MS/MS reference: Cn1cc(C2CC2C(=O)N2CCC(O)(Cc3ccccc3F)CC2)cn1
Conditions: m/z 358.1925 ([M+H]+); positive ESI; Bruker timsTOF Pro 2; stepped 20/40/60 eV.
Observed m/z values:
149.0714   100.0 C8H9N2O+
340.1824   84.0 C20H23FN3O+
121.0764   53.4 C7H9N2+
358.1934   45.8 C20H25FN3O2+
192.1187   19.3 C12H15FN+
94.0652   19.2 C6H8N+
80.0491   15.9 C5H6N+
95.0621   9.3
109.0446   8.6 C7H6F+
108.0447   7.8 C6H6NO+
134.0482   7.4
105.0457   7.2
122.0600   6.6 C7H8NO+
210.1293   6.1 C12H17FNO+
104.0495   5.7 C7H6N+
106.0518   4.5 C6H6N2+
93.0449   4.4 C5H5N2+
93.0573   4.3 C6H7N+
190.1024   4.1 C12H13FN+
131.0605   3.8 C8H7N2+
Collision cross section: 188.4
